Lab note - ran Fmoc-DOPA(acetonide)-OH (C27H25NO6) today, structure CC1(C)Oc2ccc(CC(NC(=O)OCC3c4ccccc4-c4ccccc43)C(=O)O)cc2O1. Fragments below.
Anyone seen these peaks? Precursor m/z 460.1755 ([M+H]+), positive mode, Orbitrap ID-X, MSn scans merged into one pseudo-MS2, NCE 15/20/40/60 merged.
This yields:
mz = [65.038,79.054,91.054,93.033,106.065,107.049,111.044,119.049,134.060,135.044,151.075,152.062,177.070,178.078,179.070,179.085,192.102,203.070,221.081,238.107]
intensity = [277,68,75,290,115,32,94,29,66,41,81,39,43,830,560,1000,130,34,440,378]
label = ["C5H5+","C6H7+","C7H7+","C6H5O+","","C7H7O+","","C8H7O+","C8H8NO+","C8H7O2+","C9H11O2+","C12H8+","C14H9+","C14H10+","C10H11O3+","C14H11+","C11H14NO2+","C12H11O3+","C12H13O4+","C12H16NO4+"]
